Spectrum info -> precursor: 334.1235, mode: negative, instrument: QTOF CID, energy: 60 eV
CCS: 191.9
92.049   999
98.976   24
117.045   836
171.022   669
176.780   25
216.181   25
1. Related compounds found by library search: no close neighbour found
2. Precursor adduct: [M-H]-
3. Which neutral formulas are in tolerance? C16H21N3O3S (+1.2 ppm), C13H20ClF2N5O (-5.0 ppm), C11H21F4N3O2S (+5.1 ppm), C17H22NO4P (+6.4 ppm); 57 CHNOPSFCl formulas within 10 ppm
4. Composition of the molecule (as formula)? C16H21N3O3S
5. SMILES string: C1CN(c2ccccc2S(N)(=O)=O)CCN1C(=O)CCCC#C
